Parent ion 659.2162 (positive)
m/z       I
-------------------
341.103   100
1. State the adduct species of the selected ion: [2M+Na]+
2. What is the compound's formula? C15H15FN4O3
3. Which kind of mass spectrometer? Bruker timsTOF Pro 2
4. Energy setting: 20/40/60 eV combined
5. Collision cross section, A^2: 248.3
